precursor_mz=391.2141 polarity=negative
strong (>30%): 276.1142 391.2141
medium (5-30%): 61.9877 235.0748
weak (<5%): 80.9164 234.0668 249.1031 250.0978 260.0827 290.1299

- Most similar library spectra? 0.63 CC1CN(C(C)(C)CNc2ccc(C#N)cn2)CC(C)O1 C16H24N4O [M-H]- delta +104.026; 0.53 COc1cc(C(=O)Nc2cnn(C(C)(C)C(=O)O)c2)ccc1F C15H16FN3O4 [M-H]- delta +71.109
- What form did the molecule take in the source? [M-H]-
- Possible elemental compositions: C15H30ClFN8O (-0.3 ppm), C23H28N4O2 (+0.4 ppm), C22H33ClN2O2 (-4.3 ppm); 30 CHNOPSFCl formulas within 5 ppm
- what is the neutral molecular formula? C23H28N4O2
- Fragment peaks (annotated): 276.1142 C17H14N3O-; 260.0827 C16H10N3O-; 250.0978 C15H12N3O-
- RDBE: 12
- List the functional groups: methoxy; tertiary amine; benzene ring; morpholine; pyrimidine
- Which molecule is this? 2-(4-METHOXYPHENYL)-N-[1-(MORPHOLIN-4-YL)BUTAN-2-YL]QUINAZOLIN-4-AMINE
- Connectivity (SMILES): CCC(CN1CCOCC1)Nc1nc(-c2ccc(OC)cc2)nc2ccccc12
- MS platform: Orbitrap ID-X
- Energy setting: NCE 20/60 merged
